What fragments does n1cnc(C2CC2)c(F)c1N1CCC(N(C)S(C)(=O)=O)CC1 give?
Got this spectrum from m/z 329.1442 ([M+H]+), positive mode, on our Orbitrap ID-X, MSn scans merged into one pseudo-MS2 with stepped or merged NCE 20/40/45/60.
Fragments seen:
# m/z	интенсивность
70.0650	5
84.0805	3
93.0446	2
105.0446	4
118.0398	3
160.0867	10
166.0774	8
172.0868	13
173.0946	8
174.1025	2
180.0931	4
188.1181	30
194.1087	3
200.1181	4
208.1243	8
209.1196	4
215.1291	4
220.1244	13
235.1353	9
329.1438	100
